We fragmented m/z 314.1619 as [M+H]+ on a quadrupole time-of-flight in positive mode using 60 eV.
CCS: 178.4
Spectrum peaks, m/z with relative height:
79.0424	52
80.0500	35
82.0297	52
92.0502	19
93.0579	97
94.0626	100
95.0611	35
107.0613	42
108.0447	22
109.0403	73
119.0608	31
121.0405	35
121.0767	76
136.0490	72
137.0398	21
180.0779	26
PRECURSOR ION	C16H20N5O2+
FORMULA	C16H19N5O2
RDBE	10
SMILES	COc1cc(C(=O)N2CCN(c3ccncc3)C(C)C2)ncn1
